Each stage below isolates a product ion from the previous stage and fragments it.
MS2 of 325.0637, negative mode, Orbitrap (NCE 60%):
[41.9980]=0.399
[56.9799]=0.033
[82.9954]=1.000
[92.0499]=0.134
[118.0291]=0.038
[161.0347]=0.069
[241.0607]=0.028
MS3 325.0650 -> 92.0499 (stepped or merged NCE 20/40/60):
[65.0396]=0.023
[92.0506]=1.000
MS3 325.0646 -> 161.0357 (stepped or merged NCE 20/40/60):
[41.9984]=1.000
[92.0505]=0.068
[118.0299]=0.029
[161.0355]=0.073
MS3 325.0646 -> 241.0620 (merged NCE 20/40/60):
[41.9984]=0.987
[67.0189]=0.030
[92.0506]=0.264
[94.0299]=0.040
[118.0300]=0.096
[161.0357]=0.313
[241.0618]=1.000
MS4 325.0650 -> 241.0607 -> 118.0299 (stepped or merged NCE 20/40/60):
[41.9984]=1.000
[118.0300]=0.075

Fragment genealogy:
C17H13N2O3S- -(C11H7NO3S)-> C6H6N-
C17H13N2O3S- -(C9H8OS)-> C8H5N2O2-
C17H13N2O3S- -(C4H4S)-> C13H9N2O3- -(C6H5NO2)-> C7H4NO-
1. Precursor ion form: [M-H]-
2. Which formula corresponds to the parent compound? C17H14N2O3S
3. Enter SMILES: O=C(NCc1ccco1)c1cccc(NC(=O)c2cccs2)c1
